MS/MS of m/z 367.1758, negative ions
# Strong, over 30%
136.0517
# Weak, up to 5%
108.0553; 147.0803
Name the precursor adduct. [M-H]-. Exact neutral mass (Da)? 368.1824. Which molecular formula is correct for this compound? C18H23F3N4O. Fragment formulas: 136.0517 C6H6N3O-, 108.0553 C5H6N3-. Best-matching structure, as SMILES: Cc1nn(C)c(C)c1NC(=O)C(C)N(C)Cc1ccc(C(F)(F)F)cc1. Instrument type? Bruker timsTOF Pro 2. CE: 60 eV. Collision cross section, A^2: 192.2.
